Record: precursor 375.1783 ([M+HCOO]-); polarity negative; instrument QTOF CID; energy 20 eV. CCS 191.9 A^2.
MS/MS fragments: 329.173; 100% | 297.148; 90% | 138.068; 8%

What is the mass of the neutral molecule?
330.1804
Possible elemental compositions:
C16H22N6O2 (-1.0 ppm), C11H25F3N6S (-3.8 ppm), C10H27ClN6O4 (+5.7 ppm), C11H28ClFN6S (+9.8 ppm); 36 CHNOPSFCl formulas within 10 ppm
Predicted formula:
C16H22N6O2
Which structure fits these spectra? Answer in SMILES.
CCn1cc(C(=O)NCC2CC(OC)CN2c2ccncn2)cn1
What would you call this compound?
1-ethyl-N-{[(2R,4R)-4-methoxy-1-(pyrimidin-4-yl)pyrrolidin-2-yl]methyl}-1H-pyrazole-4-carboxamide
